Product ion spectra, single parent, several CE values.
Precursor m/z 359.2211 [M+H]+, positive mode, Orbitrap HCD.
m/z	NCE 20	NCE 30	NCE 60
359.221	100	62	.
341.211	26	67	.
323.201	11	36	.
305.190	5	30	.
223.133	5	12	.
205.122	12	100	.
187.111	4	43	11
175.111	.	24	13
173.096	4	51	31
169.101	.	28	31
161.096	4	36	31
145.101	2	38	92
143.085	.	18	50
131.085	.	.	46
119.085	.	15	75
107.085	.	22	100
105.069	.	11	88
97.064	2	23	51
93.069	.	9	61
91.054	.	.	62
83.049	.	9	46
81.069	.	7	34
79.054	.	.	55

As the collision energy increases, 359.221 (C22H31O4+) gives way to 107.085 (C8H11+) as the dominant ion.
Q: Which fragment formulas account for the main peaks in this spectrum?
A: 341.211 C22H29O3+; 323.201 C22H27O2+; 305.190 C22H25O+; 223.133 C13H19O3+; 205.122 C13H17O2+; 187.111 C13H15O+; 175.111 C12H15O+; 173.096 C12H13O+
Q: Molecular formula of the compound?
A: C22H30O4
Q: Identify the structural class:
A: Androstane steroids
Q: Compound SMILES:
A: CC12CCC(=O)C=C1C=CC1C2CCC2(C)C1CCC2(O)CCC(=O)O
Q: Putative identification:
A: Canrenoic acid
